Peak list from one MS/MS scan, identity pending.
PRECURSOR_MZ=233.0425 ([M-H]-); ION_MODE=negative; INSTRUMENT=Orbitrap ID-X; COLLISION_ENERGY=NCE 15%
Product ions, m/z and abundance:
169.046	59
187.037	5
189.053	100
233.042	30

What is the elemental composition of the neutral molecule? C10H9F3O3
Structure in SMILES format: CC(O)(C(=O)O)c1cccc(C(F)(F)F)c1
